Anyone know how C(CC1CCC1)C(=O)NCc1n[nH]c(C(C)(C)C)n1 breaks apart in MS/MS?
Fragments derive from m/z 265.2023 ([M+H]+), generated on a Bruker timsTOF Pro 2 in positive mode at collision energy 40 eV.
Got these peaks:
>30%	138.1029
5-30%	84.0814,155.1296
<5%	126.1029,156.1136
